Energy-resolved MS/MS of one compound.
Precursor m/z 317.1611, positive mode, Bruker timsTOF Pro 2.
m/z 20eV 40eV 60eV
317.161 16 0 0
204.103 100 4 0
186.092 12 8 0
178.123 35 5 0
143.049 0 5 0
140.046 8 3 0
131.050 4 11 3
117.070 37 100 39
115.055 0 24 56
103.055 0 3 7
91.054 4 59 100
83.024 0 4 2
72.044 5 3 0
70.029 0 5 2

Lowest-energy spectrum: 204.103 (C12H14NO2+) on top. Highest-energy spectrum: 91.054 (C7H7+) on top.
Q: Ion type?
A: [M+H]+
Q: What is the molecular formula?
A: C16H20N4O3
Q: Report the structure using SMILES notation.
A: Cc1noc(CNC(=O)N2CCOC(Cc3ccccc3)C2)n1
